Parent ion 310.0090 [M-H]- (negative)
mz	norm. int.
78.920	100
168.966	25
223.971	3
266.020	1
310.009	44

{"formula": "C13H14BrNO3", "precursor_ion": "C13H13BrNO3-", "smiles": "O=C(O)CN(Cc1cccc(Br)c1)C(=O)C1CC1", "instrument": "Bruker timsTOF Pro 2", "collision_energy": "stepped 20/40/60 eV", "ccs": "168.7"}
